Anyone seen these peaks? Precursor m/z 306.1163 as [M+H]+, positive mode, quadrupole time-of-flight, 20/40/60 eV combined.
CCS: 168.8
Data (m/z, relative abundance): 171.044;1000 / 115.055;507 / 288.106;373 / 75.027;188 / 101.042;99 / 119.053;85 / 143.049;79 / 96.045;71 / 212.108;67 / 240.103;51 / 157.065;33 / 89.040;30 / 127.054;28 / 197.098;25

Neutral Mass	305.1086
Precursor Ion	C16H20NO3S+
Fragments	288.106 C16H18NO2S+; 171.044 C11H7O2+; 115.055 C9H7+; 101.042 C5H9S+; 75.027 C3H7S+
Neutral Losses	H2O (water) to 288.106
Formula	C16H19NO3S
Rdbe	8
Groups	amide, alcohol, thioether, benzene ring, furan
Smiles	CSC(CO)C(C)NC(=O)c1occc1-c1ccccc1
